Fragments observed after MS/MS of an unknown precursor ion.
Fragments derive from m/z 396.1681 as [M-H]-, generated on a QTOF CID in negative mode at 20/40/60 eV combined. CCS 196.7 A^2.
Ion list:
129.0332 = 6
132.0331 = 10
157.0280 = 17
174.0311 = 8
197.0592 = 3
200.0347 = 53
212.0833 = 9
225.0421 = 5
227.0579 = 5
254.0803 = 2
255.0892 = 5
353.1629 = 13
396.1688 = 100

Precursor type [M-H]-; M(neutral) = 396.1681 + 1.0073 = 397.1754 Da.
Filtering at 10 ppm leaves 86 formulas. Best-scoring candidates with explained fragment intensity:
C20H23N5O4 +0.9 ppm, 100%
C18H25F2N5OS +1.5 ppm, 98%
C18H28N3O5P -3.2 ppm, 100%
Tie-break: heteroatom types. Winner C20H23N5O4 (+0.9 ppm, RDBE 12); runner-up C18H28N3O5P needs more element kinds.
Main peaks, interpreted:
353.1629 C19H21N4O3-, loss of isocyanic acid (CHNO)
255.0892 C13H11N4O2-, loss of C7H11NO2
227.0579 C11H7N4O2-, loss of C9H15NO2
225.0421 C11H5N4O2-, loss of C9H17NO2
The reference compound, c1(-c2nc(C3CCC(=O)N(CC4CCOCC4)C3)no2)cccc2[nH]c(=O)[nH]c12, has the formula C20H23N5O4.
